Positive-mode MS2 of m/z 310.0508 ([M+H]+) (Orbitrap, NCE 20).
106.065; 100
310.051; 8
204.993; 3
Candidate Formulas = C14H13Cl2N3O (-0.1 ppm), C9H9F6NO4 (-0.2 ppm), C11H17FNO2PS2 (+4.2 ppm), C7H10Cl2FN9 (+4.8 ppm); 37 CHNOPSFCl formulas within 5 ppm
Formula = C14H13Cl2N3O
Smiles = O=C(NCCc1ccncc1)Nc1ccc(Cl)c(Cl)c1
